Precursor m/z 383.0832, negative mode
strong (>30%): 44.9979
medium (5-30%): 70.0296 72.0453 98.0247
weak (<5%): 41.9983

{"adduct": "[M+HCOO]-", "candidate_formulas": "C10H14N10S2 (+1.7 ppm), C16H19ClN2O2S (-1.7 ppm), C10H18ClF3N2O5 (-1.9 ppm), C17H11F5N2 (+2.2 ppm); 53 CHNOPSFCl formulas within 5 ppm", "formula": "C16H19ClN2O2S", "fragments": "98.0247 C4H4NO2-, 72.0453 C3H6NO-, 70.0296 C3H4NO-, 41.9983 CNO-", "diagnostic_ions": "41.9983 = cyanate", "smiles": "CC(O)(CNC(=O)NCc1ccc(Cl)cc1)Cc1ccsc1", "instrument": "Orbitrap ID-X", "collision_energy": "NCE 60%"}
